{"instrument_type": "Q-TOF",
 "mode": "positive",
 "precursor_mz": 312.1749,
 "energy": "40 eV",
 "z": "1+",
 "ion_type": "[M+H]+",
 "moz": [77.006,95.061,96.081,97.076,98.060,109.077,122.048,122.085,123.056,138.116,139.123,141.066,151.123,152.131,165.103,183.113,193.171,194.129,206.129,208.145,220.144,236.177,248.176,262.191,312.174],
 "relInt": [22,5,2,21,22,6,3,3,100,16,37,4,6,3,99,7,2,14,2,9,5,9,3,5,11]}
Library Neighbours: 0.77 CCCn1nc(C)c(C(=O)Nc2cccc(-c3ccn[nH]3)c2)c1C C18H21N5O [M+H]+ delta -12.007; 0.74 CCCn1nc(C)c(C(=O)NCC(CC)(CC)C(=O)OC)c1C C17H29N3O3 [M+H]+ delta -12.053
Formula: C15H25N3O2S
Fragments: 165.103 C9H13N2O+; 139.123 C8H15N2+; 123.056 C6H7N2O+
Groups: amide, pyrazole
Smiles: CCCn1nc(C)c(C(=O)N2CCS(=O)C(C)(C)C2)c1C
